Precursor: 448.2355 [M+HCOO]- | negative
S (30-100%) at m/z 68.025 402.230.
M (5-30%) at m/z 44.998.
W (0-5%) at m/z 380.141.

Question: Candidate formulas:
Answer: C24H29N5O (+0.2 ppm), C16H33N7O3S (+1.8 ppm), C17H35F2NO7 (-2.1 ppm), C15H35ClFN5O4 (+2.8 ppm); 26 CHNOPSFCl formulas within 5 ppm
Question: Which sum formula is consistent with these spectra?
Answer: C24H29N5O
Question: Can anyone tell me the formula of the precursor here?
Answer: C25H30N5O3-
Question: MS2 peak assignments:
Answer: 402.230 C24H28N5O-, 68.025 C2H2N3-
Question: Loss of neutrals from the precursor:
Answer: CH2O2 (formic acid from the adduct) to 402.230
Question: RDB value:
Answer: 13
Question: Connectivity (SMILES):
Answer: c1ccccc1C(CNC(=O)c1ccccc1Cn1cncn1)N1CCC(C)CC1
Question: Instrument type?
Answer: Orbitrap ID-X
Question: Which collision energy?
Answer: NCE 15/20/60 merged
